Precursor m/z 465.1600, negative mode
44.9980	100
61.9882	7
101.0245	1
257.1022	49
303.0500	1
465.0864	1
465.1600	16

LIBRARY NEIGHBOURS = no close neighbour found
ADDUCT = [M+HCOO]-
FORMULA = C18H28O11
FRAGMENTS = 257.1022 C12H17O6-, 44.9980 CHO2-
CLASS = Organooxygen compounds / Carbohydrates and carbohydrate conjugates
SMILES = COC(=O)C1=COC(OC2OC(CO)C(O)C(O)C2O)C2C(C)OC(OC)CC12
REPORTED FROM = Cornus officinalis, Sarracenia purpurea, Sarracenia alata
INSTRUMENT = Orbitrap ID-X
COLLISION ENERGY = 15% (normalized)
